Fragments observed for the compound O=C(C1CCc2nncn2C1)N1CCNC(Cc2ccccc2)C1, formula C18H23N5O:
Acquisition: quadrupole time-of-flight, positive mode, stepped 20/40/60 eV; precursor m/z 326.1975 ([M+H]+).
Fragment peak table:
**over 30%** 326.198
**5 to 30%** 91.055, 98.061, 98.084, 117.071, 122.072, 150.067, 189.139
**up to 5%** 120.045, 177.139, 218.129
